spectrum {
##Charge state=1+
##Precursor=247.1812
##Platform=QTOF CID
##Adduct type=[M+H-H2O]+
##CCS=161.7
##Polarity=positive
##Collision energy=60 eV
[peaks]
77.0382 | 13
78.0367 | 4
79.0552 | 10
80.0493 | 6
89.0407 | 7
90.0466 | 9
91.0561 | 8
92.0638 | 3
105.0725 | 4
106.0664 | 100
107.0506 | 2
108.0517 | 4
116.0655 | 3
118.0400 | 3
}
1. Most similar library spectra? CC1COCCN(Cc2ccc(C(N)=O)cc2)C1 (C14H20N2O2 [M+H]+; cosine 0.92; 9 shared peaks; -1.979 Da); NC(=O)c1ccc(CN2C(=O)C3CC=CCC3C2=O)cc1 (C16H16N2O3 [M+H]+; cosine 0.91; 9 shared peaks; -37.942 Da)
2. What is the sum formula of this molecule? C15H24N2O2
3. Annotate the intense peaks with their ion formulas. 106.0664 C7H8N+; 79.0552 C6H7+; 77.0382 C6H5+
4. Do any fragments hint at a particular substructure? 91.0561 = benzyl/tropylium, 77.0382 = phenyl
5. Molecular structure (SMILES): CC(C)N(Cc1ccc(C(N)=O)cc1)CC(C)(C)O
